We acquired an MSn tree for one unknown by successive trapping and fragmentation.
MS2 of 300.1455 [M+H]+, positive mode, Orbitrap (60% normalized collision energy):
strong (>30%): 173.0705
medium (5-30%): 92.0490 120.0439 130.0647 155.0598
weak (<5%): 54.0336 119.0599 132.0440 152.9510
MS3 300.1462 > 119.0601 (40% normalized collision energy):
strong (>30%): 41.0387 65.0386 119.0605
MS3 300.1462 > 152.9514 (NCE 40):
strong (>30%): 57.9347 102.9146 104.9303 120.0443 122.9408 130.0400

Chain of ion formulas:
C15H18N5O2+ -(C8H11N3O2)-> C7H7N2+
Question: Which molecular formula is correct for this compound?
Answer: C15H17N5O2
Question: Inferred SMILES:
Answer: CC(O)Cc1cn(CCc2nc3ccccc3c(=O)[nH]2)nn1
